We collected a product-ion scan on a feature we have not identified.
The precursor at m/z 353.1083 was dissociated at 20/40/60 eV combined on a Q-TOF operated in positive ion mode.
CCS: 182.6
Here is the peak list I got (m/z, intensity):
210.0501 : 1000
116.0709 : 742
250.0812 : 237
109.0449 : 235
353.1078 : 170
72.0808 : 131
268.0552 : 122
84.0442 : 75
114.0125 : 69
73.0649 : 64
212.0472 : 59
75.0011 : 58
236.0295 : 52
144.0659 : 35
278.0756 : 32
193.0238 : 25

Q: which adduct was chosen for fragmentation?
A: [M+H]+
Q: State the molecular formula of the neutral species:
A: C15H17FN4O3S
Q: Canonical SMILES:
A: COC(=O)NC(C)(C)C(=O)Nc1nnc(Cc2ccc(F)cc2)s1
